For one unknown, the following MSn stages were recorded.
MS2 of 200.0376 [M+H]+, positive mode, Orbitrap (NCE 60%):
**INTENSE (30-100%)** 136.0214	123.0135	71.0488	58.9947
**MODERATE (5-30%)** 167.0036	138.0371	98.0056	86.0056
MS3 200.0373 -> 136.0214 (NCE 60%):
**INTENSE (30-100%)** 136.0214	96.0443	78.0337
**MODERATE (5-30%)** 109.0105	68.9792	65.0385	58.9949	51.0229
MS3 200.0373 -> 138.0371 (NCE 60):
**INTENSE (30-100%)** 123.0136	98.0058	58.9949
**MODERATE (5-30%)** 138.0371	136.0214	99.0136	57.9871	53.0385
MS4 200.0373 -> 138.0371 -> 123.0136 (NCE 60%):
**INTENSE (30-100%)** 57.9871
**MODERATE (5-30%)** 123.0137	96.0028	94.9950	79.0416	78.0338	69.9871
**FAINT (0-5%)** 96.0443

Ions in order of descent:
C8H10NO3S+ -(CH4O3)-> C7H6NS+
C8H10NO3S+ -(CH2O3)-> C7H8NS+ -(CH3)-> C6H5NS+
Based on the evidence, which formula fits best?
C8H9NO3S
Structure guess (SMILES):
O=C(O)c1cnc(C2CCCO2)s1
